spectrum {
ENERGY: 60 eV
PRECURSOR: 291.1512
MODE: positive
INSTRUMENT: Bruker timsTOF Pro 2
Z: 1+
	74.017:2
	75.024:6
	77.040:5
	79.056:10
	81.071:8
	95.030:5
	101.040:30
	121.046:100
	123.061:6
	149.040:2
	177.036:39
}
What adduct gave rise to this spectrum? [M+H]+. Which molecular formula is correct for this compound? C16H19FN2O2. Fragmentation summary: 177.036 C10H6FO2+; 121.046 C8H6F+; 81.071 C6H9+. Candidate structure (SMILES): Cc1ccc(F)c2oc(C(=O)NC3(CN)CCCC3)cc12.
